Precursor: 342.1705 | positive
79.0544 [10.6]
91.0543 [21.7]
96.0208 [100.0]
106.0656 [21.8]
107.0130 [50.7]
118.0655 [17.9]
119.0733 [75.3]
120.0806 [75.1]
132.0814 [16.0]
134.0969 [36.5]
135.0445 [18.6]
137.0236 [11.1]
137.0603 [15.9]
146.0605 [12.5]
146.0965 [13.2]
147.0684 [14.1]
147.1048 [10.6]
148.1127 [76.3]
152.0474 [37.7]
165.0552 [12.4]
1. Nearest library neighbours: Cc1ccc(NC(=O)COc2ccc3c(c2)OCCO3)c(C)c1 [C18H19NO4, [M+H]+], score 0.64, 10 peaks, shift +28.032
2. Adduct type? [M+H]+
3. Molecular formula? C20H23NO4
4. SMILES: CCc1cccc(CC)c1NC(=O)COc1ccc2c(c1)OCCO2
5. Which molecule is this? N-(2,6-diethylphenyl)-2-(2,3-dihydro-1,4-benzodioxin-6-yloxy)acetamide
6. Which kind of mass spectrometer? Bruker timsTOF Pro 2
7. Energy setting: 60 eV
8. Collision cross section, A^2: 182.9
